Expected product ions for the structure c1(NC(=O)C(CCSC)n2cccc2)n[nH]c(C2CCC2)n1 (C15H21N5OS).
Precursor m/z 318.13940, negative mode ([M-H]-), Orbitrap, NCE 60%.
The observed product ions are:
m_z = { 46.99579, 66.03465, 109.05193, 119.03627, 135.03126, 137.08330, 145.05203, 147.06778, 163.06258, 173.08348, 175.06266, 242.10513 };
abundance = { 0.70, 0.36, 0.70, 0.06, 0.84, 0.33, 0.68, 0.06, 0.55, 0.09, 0.13, 1.00 };
label = ["CH3S-", "C4H4N-", "C4H5N4-", "C5H3N4-", "C5H3N4O-", "C6H9N4-", "C7H5N4-", "C7H7N4-", "C7H7N4O-", "C9H9N4-", "C8H7N4O-", "C12H12N5O-"]
